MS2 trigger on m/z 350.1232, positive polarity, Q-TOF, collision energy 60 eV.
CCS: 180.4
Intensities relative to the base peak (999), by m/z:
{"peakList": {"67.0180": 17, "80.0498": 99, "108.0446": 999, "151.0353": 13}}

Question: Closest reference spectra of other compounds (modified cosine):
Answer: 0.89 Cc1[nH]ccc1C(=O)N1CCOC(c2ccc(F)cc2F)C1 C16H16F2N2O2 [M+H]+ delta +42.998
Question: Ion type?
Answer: [M+H]+
Question: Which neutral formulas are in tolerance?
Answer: C16H14F3N5O (+2.5 ppm), C17H23Cl2F2N (-4.7 ppm), C9H24ClN5O5S (-7.9 ppm); 76 CHNOPSFCl formulas within 10 ppm
Question: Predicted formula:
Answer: C16H14F3N5O
Question: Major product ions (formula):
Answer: 108.0446 C6H6NO+; 80.0498 C5H6N+
Question: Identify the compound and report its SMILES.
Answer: Cc1[nH]ccc1C(=O)NC(c1cccc(C(F)(F)F)c1)c1nnc[nH]1
Question: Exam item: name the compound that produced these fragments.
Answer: 2-methyl-N-[(4H-1,2,4-triazol-3-yl)[3-(trifluoromethyl)phenyl]methyl]-1H-pyrrole-3-carboxamide
